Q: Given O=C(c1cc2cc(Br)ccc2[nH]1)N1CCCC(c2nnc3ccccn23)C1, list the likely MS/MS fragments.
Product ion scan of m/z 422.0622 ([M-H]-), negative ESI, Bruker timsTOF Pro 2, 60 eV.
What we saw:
78.9196 | 999; 91.0312 | 25; 170.0727 | 23; 193.9613 | 568; 236.9676 | 54; 248.9654 | 33
CCS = 189.8
